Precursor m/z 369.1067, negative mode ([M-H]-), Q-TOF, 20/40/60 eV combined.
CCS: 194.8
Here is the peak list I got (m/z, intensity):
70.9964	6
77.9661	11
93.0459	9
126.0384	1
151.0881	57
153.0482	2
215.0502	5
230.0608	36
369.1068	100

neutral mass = 370.1133
precursor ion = C15H21N4O3S2-
fragments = 230.0608 C8H12N3O3S-; 151.0881 C8H11N2O-; 77.9661 NO2S-
formula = C15H22N4O3S2
rdbe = 7
groups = sulfonamide, pyrazole, thiazole
name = N-[2-(2-ethyl-1,3-thiazol-4-yl)ethyl]-1-(oxan-4-yl)-1H-pyrazole-4-sulfonamide
smiles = CCc1nc(CCNS(=O)(=O)c2cnn(C3CCOCC3)c2)cs1
